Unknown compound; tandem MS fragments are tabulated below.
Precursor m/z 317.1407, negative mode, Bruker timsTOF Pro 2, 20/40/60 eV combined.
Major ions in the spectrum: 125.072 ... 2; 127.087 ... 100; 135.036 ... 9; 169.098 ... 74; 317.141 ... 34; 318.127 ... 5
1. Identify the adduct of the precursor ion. [M-H]-
2. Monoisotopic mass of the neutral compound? 318.1492
3. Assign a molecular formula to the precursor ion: C16H18FN4O2-
4. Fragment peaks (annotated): 169.098 C8H13N2O2-, 135.036 C7H4FN2-, 127.087 C6H11N2O-
5. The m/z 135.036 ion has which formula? C7H4FN2-
6. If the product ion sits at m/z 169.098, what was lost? C8H5FN2
7. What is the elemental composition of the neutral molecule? C16H19FN4O2
8. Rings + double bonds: 9
9. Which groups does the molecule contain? amide; aniline nitrogen; nitrile; benzene ring; piperazine; aryl fluoride
10. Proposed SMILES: CC(=O)N1CCN(C(=O)CCNc2cccc(F)c2C#N)CC1
